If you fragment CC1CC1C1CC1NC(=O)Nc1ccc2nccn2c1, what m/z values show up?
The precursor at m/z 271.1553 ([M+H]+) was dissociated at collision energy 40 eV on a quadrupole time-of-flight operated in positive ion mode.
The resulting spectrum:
tall: 160.051. medium: 119.025	134.072.
